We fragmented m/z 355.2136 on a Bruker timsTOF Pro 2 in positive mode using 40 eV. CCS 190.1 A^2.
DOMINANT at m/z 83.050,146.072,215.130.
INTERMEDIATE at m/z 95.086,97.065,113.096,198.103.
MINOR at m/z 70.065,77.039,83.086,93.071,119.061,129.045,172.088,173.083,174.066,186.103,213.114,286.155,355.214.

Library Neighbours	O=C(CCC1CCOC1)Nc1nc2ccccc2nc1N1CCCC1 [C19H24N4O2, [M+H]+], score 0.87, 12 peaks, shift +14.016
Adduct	[M+H]+
Candidate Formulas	C11H28FN8O2P (+1.8 ppm), C20H26N4O2 (+2.1 ppm), C20H34OS2 (+3.4 ppm), C17H27F5N2 (-8.8 ppm), C20H31FO2S (+9.7 ppm); 39 CHNOPSFCl formulas within 10 ppm
Formula	C20H26N4O2
Precursor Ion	C20H27N4O2+
Fragments	215.130 C12H15N4+; 146.072 C8H8N3+; 83.050 C5H7O+
Smiles	C1COCCC1C(C)C(=O)Nc1nc2ccccc2nc1N1CCCC1
